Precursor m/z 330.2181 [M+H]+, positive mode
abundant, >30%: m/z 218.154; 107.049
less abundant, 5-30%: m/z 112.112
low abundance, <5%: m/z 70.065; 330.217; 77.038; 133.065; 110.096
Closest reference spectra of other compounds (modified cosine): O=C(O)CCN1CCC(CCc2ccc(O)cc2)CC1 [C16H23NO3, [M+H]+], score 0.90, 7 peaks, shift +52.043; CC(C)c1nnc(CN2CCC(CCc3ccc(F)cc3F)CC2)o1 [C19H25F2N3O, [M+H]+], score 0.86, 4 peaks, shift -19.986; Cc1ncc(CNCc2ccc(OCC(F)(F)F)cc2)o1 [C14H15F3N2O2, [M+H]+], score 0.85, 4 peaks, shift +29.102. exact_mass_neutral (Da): 329.2103. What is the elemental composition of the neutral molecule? C19H27N3O2. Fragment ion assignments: 218.154 C14H20NO+; 112.112 C7H14N+; 107.049 C7H7O+. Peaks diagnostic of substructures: 107.049 = hydroxybenzyl; 77.038 = phenyl. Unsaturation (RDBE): 8. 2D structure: c1(C(C)C)nnc(CN2CCC(CCc3ccc(O)cc3)CC2)o1. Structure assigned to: 4-[2-(1-{[5-(propan-2-yl)-1,3,4-oxadiazol-2-yl]methyl}piperidin-4-yl)ethyl]phenol. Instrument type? Bruker timsTOF Pro 2. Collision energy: stepped 20/40/60 eV. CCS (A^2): 193.9.
